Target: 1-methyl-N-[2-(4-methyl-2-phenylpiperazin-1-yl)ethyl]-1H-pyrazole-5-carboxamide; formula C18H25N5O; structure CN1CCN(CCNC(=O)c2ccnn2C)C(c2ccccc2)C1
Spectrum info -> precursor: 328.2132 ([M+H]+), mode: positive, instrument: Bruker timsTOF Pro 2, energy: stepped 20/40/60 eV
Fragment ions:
(85.0763 0.023) (C4H9N2+) | (105.0702 0.067) (C8H9+) | (109.0401 0.753) (C5H5N2O+) | (115.0544 0.022) (C9H7+) | (117.0700 0.024) (C9H9+) | (119.0730 0.032) (C8H9N+) | (134.0968 0.130) (C9H12N+) | (152.0824 1.000) (C7H10N3O+) | (160.1124 0.050) (C11H14N+) | (177.1394 0.175) (C11H17N2+) | (195.1245 0.081) (C9H15N4O+) | (328.2139 0.751) (C18H26N5O+).
CCS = 178.3
